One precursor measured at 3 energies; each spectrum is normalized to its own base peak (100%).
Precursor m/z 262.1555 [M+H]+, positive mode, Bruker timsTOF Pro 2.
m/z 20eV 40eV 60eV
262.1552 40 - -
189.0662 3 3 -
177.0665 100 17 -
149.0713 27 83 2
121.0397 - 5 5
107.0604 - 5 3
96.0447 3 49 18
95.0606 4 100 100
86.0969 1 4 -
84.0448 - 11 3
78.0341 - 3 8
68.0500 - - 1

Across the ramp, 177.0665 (C9H9N2O2+) is the base peak at the low end and 95.0606 (C5H7N2+) at the high end.
1. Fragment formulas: 177.0665 C9H9N2O2+; 149.0713 C8H9N2O+; 96.0447 C5H6NO+; 95.0606 C5H7N2+; 84.0448 C4H6NO+
2. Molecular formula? C14H19N3O2
3. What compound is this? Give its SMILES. CC(C)CN1CC(C(=O)Nc2ccncc2)CC1=O
4. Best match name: 1-(2-methylpropyl)-5-oxo-N-(pyridin-4-yl)pyrrolidine-3-carboxamide
